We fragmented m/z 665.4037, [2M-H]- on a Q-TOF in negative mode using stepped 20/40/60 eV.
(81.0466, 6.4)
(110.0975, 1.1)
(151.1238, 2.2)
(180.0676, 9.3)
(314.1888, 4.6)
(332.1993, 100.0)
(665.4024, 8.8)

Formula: C18H27N3O3
Fragments: 332.1993 C18H26N3O3-; 180.0676 C9H10NO3-; 81.0466 C4H5N2-
Groups: carboxylic acid; amide; pyrazole
Smiles: CCC(CC)n1nc(C)cc1C(=O)NC1CC2CC(C(=O)O)CC21
